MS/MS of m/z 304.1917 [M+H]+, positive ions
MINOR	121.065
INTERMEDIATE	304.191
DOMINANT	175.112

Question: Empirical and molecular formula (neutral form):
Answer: C18H25NO3
Question: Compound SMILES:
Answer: C1COC(CNC(=O)C2(c3ccc(OC)cc3)CCCC2)C1
Question: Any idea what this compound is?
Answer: 1-(4-methoxyphenyl)-N-[(oxolan-2-yl)methyl]cyclopentane-1-carboxamide
Question: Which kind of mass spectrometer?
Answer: Bruker timsTOF Pro 2
Question: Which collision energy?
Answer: 20 eV
Question: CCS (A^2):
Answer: 174.5
